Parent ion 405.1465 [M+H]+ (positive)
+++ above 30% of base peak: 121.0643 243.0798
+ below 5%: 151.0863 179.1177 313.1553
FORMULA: C20H24N2O5S
FRAGMENTS: 243.0798 C10H15N2O3S+; 151.0863 C8H11N2O+; 121.0643 C8H9O+
SMILES: COc1ccc(CCC(=O)Nc2cc(N3CCCS3(=O)=O)ccc2OC)cc1
INSTRUMENT: Orbitrap ID-X
COLLISION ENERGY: 30% (normalized)
